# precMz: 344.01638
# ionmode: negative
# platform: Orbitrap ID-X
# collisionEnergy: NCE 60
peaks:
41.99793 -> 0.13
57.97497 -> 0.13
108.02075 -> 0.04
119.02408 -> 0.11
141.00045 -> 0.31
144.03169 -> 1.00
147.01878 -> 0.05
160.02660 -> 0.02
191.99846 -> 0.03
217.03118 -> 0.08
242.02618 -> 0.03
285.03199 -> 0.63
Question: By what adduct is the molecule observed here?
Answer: [M-H]-
Question: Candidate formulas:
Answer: C7H8Cl2F3N9 (+1.4 ppm), C15H11N3O3S2 (-1.5 ppm), C9H7F4N3O7 (+4.8 ppm), C12H12FN3O4S2 (-4.8 ppm); 61 CHNOPSFCl formulas within 5 ppm
Question: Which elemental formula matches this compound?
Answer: C15H11N3O3S2
Question: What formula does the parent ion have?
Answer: C15H10N3O3S2-
Question: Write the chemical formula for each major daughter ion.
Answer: 141.00045 C6H5O2S-, 41.99793 CNO-
Question: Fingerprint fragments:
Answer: 41.99793 = cyanate
Question: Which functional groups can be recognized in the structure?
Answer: amide, sulfone, benzene ring
Question: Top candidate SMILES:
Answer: O=C(Nc1nncs1)c1ccc(S(=O)(=O)c2ccccc2)cc1
